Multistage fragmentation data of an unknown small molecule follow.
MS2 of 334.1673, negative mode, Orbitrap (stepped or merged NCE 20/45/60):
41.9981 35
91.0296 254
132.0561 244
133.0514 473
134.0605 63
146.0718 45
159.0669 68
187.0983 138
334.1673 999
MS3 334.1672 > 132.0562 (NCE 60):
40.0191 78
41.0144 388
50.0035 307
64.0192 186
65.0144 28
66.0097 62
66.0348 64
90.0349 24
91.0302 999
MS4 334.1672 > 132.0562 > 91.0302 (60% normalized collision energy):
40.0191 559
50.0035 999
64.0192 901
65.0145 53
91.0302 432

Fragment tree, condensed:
C19H20N5O- -(C12H14N2O)-> C7H6N3- -(C2H3N)-> C5H3N2-
So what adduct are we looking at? [M-H]-
Elemental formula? C19H21N5O
Translate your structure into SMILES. Cc1ccc(C(=O)N2CCC(Nc3ncnn4cccc34)CC2)cc1
